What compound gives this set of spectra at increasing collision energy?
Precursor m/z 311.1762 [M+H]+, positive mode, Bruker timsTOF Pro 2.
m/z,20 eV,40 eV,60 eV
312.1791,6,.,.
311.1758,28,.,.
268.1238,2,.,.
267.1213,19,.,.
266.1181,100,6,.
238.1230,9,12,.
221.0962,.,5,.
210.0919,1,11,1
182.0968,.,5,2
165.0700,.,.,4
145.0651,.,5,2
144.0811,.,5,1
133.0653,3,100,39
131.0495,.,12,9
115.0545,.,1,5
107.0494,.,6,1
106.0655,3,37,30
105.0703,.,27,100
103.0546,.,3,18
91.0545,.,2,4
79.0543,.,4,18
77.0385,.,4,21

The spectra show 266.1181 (C17H16NO2+) as the strongest signal at low energy, with 105.0703 (C8H9+) taking its place at high energy.
1. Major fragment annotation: 266.1181 C17H16NO2+; 238.1230 C16H16NO+; 210.0919 C14H12NO+; 133.0653 C9H9O+; 131.0495 C9H7O+; 106.0655 C7H8N+; 105.0703 C8H9+; 103.0546 C8H7+
2. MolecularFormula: C19H22N2O2
3. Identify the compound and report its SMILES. CCNCc1ccccc1NC(=O)C1CCOc2ccccc21
